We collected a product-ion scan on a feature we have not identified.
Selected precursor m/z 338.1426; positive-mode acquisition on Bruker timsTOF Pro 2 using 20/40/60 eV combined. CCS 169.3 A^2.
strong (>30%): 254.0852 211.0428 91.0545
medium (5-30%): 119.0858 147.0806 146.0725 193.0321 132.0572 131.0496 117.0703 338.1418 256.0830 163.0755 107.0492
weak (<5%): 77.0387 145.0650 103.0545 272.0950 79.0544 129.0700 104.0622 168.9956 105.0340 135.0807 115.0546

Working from [M+H]+: M = 338.1426 - 1.0073 = 337.1353 Da.
At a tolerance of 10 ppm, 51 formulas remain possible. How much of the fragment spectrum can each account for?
C15H17F2N5O2 +0.9 ppm, 96%
C17H21ClFN3O -1.2 ppm, 93%
C17H23NO4S +1.6 ppm, 98%
C18H16FN5O +4.3 ppm, 95%
C11H24N5O3PS +4.7 ppm, 89%
Formula C17H23NO4S matches the most product ion signal (+1.6 ppm, 7 rings plus double bonds).
Interpreting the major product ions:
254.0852 C12H16NO3S+, loss of C5H8O
211.0428 C10H11O3S+, loss of C7H13NO
193.0321 C10H9O2S+, loss of C7H15NO2
147.0806 C10H11O+, loss of C7H13NO3S
146.0725 C10H10O+, loss of C7H14NO3S
132.0572 C9H8O+, loss of C8H16NO3S
131.0496 C9H7O+, loss of C8H17NO3S
119.0858 C9H11+, loss of C8H13NO4S
91.0545 C7H7+, loss of C10H17NO4S; benzyl/tropylium
Likely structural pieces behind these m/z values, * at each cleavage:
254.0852 *CCN(*)S(=O)(=O)c1cccc2c1OC(C)(C)C2
211.0428 *S(=O)(=O)c1cccc2c1OC(C)(C)C2
147.0806 *c1cccc2c1OC(C)(C)C2
146.0725 *c1cccc2c1OC(C)(C)C2
Structure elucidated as CC1(C)Cc2cccc(S(=O)(=O)N3CCOCC34CCC4)c2O1; its formula is C17H23NO4S.
